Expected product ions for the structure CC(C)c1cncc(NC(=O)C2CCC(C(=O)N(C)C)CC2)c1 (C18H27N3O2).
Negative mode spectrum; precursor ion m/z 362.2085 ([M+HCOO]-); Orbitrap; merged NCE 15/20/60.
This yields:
big peaks, >30%: 316.2032 [C18H26N3O2-] / 135.0923 [C8H11N2-] / 44.9978 | small peaks, <5%: 300.1717 [C17H22N3O2-] / 109.0653 [C7H9O-]
